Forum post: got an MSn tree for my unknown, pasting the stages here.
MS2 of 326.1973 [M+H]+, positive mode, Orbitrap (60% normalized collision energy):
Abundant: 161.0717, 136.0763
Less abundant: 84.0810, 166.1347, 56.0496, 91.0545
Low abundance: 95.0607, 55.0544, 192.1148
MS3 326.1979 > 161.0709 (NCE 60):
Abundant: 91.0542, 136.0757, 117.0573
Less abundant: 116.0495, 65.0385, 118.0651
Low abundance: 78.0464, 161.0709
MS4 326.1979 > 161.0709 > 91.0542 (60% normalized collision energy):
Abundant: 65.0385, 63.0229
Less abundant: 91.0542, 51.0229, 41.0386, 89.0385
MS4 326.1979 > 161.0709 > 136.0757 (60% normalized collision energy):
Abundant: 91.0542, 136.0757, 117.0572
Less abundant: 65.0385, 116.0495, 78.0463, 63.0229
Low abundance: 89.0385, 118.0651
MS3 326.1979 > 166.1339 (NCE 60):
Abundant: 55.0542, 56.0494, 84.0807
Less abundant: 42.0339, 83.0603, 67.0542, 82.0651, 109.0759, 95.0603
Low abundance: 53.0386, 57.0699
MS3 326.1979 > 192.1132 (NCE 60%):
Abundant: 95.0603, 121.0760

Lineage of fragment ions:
C18H24N5O+ -(C9H15N3)-> C9H9N2O+
C18H24N5O+ -(C9H8N2O)-> C9H16N3+
C18H24N5O+ -(C8H10N2)-> C10H14N3O+
Molecular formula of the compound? C18H23N5O
SMILES: c1cc(C2CCN(C(=O)Nc3ccc4c(n3)CCC4)CC2)n(C)n1
